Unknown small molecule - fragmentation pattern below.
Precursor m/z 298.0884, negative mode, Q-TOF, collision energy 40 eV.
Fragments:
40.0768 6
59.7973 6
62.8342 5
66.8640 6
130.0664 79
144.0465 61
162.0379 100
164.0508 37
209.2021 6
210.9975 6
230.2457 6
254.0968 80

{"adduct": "[M-H]-", "formula": "C17H14FNO3", "smiles": "C(=O)(c1cccc(F)c1)N1CCc2ccc(C(=O)O)cc2C1"}
